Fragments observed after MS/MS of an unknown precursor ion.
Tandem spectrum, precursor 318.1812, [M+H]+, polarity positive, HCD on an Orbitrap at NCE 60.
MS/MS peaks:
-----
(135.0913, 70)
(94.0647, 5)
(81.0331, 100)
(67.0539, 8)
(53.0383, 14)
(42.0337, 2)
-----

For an [M+H]+ ion, the uncharged species has mass 318.1812 - 1.0073 = 317.1739 Da.
Entry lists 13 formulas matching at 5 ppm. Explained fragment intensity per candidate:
C17H23N3O3 -0.1 ppm, 100%
C10H23N9OS -2.2 ppm, 100%
C12H24ClN7O +2.6 ppm, 100%
Tie-break: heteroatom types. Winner C17H23N3O3 (-0.1 ppm, RDBE 8); runner-up C10H23N9OS needs more element kinds.
MS2 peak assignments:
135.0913 C8H11N2+, loss of C9H13NO3
94.0647 C6H8N+, loss of C11H16N2O3
81.0331 C5H5O+, loss of C12H19N3O2
53.0383 C4H5+, loss of C13H19N3O3
Fragment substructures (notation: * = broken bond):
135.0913 *Cc1nn(C)c2c1CCC2
81.0331 *Cc1ccco1
Everything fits CCOCC(=O)N(Cc1ccco1)Cc1nn(C)c2c1CCC2, a C17H23N3O3 molecule.
